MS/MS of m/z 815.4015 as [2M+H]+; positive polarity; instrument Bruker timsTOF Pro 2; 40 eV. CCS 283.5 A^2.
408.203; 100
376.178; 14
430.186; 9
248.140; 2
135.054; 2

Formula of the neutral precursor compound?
C22H25N5O3
Annotated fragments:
408.203 C22H26N5O3+, 376.178 C21H22N5O2+
Please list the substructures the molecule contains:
amide; methoxy; benzene ring; piperidine; pyrazole
SMILES:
COC1(c2nc(Cc3ccccc3)no2)CCN(C(=O)c2n[nH]c3c2CCC3)CC1
